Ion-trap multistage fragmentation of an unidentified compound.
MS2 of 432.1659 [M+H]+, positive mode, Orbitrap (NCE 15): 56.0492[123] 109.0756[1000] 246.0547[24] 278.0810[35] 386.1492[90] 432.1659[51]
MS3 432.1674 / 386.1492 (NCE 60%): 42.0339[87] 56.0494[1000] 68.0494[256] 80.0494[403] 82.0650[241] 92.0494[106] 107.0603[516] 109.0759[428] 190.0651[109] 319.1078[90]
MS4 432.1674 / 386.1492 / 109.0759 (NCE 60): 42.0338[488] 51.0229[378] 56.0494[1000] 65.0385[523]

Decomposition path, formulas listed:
C23H22N5O4+, minus H2N2O gives C23H20N3O3+
Give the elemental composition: C23H21N5O4
2D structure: C(#Cc1cccc(NC(=O)N2CCn3nnc(CO)c3C2)c1)c1cccc(C(=O)OC)c1
